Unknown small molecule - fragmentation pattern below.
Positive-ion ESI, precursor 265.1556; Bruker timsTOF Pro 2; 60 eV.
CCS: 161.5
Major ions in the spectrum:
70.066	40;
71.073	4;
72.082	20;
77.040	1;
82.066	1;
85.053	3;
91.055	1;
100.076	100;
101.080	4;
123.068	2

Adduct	[M+H]+
Diagnostic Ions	100.076 = methylene-morpholinium
Formula	C14H20N2O3
Rdbe	6
Smiles	Cc1ccc(NC(=O)C2COCCN2C)c(C)c1O
